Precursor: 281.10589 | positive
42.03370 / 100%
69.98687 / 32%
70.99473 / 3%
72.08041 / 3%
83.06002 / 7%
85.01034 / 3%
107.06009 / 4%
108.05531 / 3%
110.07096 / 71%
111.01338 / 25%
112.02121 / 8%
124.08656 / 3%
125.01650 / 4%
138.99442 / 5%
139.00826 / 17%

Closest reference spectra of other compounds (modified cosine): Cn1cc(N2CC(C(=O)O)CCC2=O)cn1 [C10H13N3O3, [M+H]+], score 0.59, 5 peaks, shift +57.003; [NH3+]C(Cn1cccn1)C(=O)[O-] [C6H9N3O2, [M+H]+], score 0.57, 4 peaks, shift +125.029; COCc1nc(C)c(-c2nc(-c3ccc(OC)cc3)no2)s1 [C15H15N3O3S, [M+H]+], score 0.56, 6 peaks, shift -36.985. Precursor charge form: [M+H]+. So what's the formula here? C12H16N4O2S. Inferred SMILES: C(=O)(c1sc(COC)nc1C)N(C)c1cnn(C)c1. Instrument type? Orbitrap ID-X. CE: NCE 60%.
